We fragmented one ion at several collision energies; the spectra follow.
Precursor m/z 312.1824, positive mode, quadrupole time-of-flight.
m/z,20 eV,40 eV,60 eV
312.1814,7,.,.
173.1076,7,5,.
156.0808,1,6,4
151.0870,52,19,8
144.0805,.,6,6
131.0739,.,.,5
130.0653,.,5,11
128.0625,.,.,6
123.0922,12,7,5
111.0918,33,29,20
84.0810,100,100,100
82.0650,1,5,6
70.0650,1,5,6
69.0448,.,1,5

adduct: [M+H]+
formula: C17H21N5O
smiles: c12ccccc1N(C(=O)c1cn(CC3CCCN3)nn1)C(C)C2
